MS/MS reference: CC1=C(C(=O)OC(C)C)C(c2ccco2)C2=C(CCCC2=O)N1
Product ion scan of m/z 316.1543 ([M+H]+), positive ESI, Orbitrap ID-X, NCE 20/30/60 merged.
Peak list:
206.0811:100
248.1282:62
188.0705:13
160.0755:13
162.0912:2
